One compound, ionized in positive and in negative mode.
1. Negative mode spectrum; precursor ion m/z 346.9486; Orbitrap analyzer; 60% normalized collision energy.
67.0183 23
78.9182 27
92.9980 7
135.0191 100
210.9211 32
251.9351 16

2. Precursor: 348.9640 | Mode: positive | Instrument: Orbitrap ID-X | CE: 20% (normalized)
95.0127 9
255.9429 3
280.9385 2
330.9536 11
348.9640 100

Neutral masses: 347.9559 from 346.9486 as [M-H]-, 347.9567 from 348.9640 as [M+H]+.
Question: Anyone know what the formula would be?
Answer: C14H9BrN2O2S
Question: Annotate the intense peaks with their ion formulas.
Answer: from the [M-H]- precursor, 251.9351 C9H5BrN2S-, 92.9980 C5HO2-, 78.9182 Br-, 67.0183 C4H3O-
Question: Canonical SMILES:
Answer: c1(-c2csc(NC(=O)c3ccco3)n2)ccc(Br)cc1
Question: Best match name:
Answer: N-[4-(4-bromophenyl)-1,3-thiazol-2-yl]-2-furamide
